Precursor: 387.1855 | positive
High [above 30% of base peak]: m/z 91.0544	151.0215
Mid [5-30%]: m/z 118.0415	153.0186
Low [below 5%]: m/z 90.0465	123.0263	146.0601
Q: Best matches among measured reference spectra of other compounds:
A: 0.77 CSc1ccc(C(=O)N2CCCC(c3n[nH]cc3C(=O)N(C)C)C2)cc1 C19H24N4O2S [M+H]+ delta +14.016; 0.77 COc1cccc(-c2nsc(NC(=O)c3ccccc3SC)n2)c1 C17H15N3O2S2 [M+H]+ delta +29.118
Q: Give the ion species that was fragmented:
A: [M+H]+
Q: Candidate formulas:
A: C13H26N10S2 (-0.3 ppm), C20H26N4O2S (+1.5 ppm), C19H30O6S (+5.0 ppm), C11H26N6O9 (+5.4 ppm), C18H36Cl2O2S (-8.0 ppm); 90 CHNOPSFCl formulas within 10 ppm
Q: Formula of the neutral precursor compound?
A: C20H26N4O2S
Q: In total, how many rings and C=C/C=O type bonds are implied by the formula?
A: 10
Q: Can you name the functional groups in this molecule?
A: amide; thioether; benzene ring; pyrrolidine; pyrazole
Q: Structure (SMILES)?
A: C1(c2cnn(C)c2C)CN(C(=O)c2ccccc2CSCC)CC1C(N)=O
Q: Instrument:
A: Bruker timsTOF Pro 2
Q: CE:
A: 60 eV
Q: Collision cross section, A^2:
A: 194.1
